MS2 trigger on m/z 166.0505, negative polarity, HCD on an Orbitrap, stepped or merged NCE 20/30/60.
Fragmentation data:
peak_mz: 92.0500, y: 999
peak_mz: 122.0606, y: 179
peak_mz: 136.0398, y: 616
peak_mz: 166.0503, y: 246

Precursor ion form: [M-H]-. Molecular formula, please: C8H9NO3. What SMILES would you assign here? O=C(O)c1cc2c([nH]1)CCOC2. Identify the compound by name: 1H,4H,6H,7H-pyrano[4,3-b]pyrrole-2-carboxylic acid.
